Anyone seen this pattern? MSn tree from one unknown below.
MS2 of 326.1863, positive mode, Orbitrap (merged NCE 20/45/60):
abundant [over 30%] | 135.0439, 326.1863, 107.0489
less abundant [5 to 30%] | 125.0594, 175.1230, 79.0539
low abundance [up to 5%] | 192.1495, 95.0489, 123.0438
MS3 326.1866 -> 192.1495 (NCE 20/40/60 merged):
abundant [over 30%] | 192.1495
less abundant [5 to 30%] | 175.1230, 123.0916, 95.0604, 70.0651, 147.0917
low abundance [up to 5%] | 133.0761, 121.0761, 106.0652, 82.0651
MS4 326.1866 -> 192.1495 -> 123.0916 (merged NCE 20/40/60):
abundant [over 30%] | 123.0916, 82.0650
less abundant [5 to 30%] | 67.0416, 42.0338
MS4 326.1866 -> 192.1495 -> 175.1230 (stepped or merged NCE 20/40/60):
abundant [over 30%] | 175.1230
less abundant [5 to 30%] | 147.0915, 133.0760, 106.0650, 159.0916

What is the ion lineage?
C19H24N3O2+ -(C8H6O2)-> C11H18N3+ -(C4H7N)-> C7H11N2+
C19H24N3O2+ -(C8H6O2)-> C11H18N3+ -(H3N)-> C11H15N2+
So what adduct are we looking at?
[M+H]+
Suggest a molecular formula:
C19H23N3O2
Structure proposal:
C1CCN(C(=O)c2cc(O)ccc2C)C2CCc3c(ncn3C)C12
